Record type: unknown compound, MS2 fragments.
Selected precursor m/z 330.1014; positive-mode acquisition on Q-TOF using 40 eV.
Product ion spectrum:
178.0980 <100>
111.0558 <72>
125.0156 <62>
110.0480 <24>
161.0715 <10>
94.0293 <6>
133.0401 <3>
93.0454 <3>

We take [M+H]+, so the intact neutral weighs 330.1014 - 1.0073 = 329.0941 Da.
Mass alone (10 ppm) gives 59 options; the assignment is C17H16ClN3O2, error +3.1 ppm, RDBE 11.
Formulas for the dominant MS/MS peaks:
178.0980 C9H12N3O+, loss of C8H5ClO
161.0715 C9H9N2O+, loss of C8H8ClNO
133.0401 C7H5N2O+, loss of C10H12ClNO
125.0156 C7H6Cl+, loss of C10H11N3O2; chlorobenzyl
111.0558 C5H7N2O+, loss of C12H10ClNO
94.0293 C5H4NO+, loss of C12H13ClN2O
93.0454 C5H5N2+, loss of C12H12ClNO2
Possible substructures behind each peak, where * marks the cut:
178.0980 *Nc1ncccc1OCCCC#N
161.0715 *c1ncccc1OCCCC#N
133.0401 *CC(=O)Nc1ncccc1*
125.0156 *Cc1ccccc1Cl
Pretty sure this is c1(NC(=O)Cc2ccccc2Cl)ncccc1OCCCC#N - formula checks out as C17H16ClN3O2.
